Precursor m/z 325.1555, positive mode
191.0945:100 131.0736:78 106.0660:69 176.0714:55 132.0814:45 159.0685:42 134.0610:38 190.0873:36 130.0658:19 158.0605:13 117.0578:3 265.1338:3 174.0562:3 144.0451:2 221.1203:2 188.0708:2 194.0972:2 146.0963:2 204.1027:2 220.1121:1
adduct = [M+H]+
neutral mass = 324.1474
formula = C19H20N2O3
fragments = 191.0945 C11H13NO2+; 176.0714 C10H10NO2+; 132.0814 C9H10N+; 131.0736 C9H9N+; 106.0660 C7H8N+
groups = ester; amide; methoxy; aniline nitrogen; benzene ring
smiles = COC(=O)c1cccc2c1CCCN2Cc1ccc(C(N)=O)cc1
name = methyl 1-[(4-carbamoylphenyl)methyl]-1,2,3,4-tetrahydroquinoline-5-carboxylate
instrument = Bruker timsTOF Pro 2
collision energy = 40 eV
ccs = 182.6
